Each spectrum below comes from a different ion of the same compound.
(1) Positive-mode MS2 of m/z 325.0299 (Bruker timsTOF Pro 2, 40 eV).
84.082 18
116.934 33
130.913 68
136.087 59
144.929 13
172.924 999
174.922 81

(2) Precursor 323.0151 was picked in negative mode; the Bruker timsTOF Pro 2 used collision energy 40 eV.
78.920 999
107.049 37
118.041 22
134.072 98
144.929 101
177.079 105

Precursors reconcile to 324.0226 from 325.0299 as [M+H]+, 324.0224 from 323.0151 as [M-H]-.
- What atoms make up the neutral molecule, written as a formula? C12H13BrN4O2
- Product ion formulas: from the [M-H]- precursor, 177.079 C8H9N4O-, 144.929 C4H2BrO-, 134.072 C7H8N3-, 78.920 Br-
- Connectivity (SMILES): O=C(c1ccoc1Br)N1CCCCC1c1nc[nH]n1
- Structure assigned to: 1-(2-bromofuran-3-carbonyl)-2-(1H-1,2,4-triazol-3-yl)piperidine
